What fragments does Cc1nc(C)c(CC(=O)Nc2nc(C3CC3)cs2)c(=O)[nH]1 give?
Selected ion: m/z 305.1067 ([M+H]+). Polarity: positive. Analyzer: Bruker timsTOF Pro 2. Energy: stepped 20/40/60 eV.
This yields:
[80.050, 2] [82.066, 5] [96.045, 19] [99.027, 4] [113.017, 10][C4H5N2S+] [137.071, 65][C7H9N2O+] [141.049, 100][C6H9N2S+] [165.066, 37][C8H9N2O2+] [305.107, 6][C14H17N4O2S+]
